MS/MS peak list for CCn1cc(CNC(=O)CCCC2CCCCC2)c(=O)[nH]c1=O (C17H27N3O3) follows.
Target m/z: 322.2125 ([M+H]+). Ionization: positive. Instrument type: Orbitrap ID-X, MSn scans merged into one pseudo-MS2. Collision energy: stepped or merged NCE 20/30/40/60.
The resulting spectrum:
54.034 (rel. 8) "C3H4N+", 55.018 (rel. 32) "C3H3O+", 56.049 (rel. 27) "C3H6N+", 82.029 (rel. 6) "C4H4NO+", 100.039 (rel. 8), 110.060 (rel. 89) "C6H8NO+", 125.034 (rel. 8) "C5H5N2O2+", 153.066 (rel. 100) "C7H9N2O2+"
